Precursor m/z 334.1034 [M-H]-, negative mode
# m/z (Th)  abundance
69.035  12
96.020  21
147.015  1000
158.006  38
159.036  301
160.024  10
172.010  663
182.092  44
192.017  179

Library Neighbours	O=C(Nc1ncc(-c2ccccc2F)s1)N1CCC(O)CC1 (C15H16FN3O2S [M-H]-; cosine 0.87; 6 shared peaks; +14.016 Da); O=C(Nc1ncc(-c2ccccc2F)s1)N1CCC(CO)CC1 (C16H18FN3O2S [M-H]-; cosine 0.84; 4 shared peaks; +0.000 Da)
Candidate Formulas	C16H18FN3O2S (+0.9 ppm), C18H22ClNOS (-1.2 ppm), C8H14F5N7O2 (-6.7 ppm), C12H19F5NO2P (+9.9 ppm); 68 CHNOPSFCl formulas within 10 ppm
Formula	C16H18FN3O2S
Fragments	192.017 C9H5FN2S-; 172.010 C9H4N2S-; 158.006 C9H4NS-
Name	N-[5-(2-fluorophenyl)-1,3-thiazol-2-yl]-3-(2-hydroxypropan-2-yl)azetidine-1-carboxamide
Smiles	C(C)(C)(O)C1CN(C(=O)Nc2ncc(-c3ccccc3F)s2)C1
Instrument	Bruker timsTOF Pro 2
Collision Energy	60 eV
Ccs	185.3
